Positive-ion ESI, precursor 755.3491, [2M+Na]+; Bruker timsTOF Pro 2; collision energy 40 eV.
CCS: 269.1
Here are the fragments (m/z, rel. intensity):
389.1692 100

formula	C19H22N6O2
